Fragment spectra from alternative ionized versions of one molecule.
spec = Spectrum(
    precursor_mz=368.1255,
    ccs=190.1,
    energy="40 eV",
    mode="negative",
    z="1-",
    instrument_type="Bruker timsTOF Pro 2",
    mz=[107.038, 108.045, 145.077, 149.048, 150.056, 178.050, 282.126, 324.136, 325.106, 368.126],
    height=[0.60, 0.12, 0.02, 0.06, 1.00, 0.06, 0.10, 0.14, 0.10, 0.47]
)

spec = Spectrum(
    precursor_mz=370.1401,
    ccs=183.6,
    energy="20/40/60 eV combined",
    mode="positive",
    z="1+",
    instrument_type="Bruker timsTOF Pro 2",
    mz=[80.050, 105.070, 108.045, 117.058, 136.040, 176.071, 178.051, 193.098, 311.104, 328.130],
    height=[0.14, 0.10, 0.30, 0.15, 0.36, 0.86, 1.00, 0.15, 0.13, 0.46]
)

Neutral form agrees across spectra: 369.1328 from 368.1255 as [M-H]-, 369.1328 from 370.1401 as [M+H]+.
1. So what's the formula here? C19H19N3O5
2. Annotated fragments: from the [M-H]- precursor, 324.136 C18H18N3O3-; 282.126 C16H16N3O2-; 150.056 C8H8NO2-; 108.045 C6H6NO-; 107.038 C6H5NO-
3. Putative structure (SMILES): CC(=O)Nc1ccc(O)c(C(=O)NCc2cccc(N3CCOC3=O)c2)c1
4. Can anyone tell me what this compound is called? 5-acetamido-2-hydroxy-N-{[3-(2-oxo-1,3-oxazolidin-3-yl)phenyl]methyl}benzamide
